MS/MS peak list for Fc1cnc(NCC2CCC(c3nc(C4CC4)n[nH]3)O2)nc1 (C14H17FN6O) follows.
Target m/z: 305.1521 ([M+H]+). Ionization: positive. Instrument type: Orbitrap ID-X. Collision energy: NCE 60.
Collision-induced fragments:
68.0492 / 43 C4H6N+
80.0492 / 21 C5H6N+
81.0444 / 22 C4H5N2+
126.0459 / 75 C5H5FN3+
138.0659 / 18 C6H8N3O+
148.0867 / 41 C8H10N3+
152.0616 / 100 C7H7FN3+
174.1025 / 24 C10H12N3+
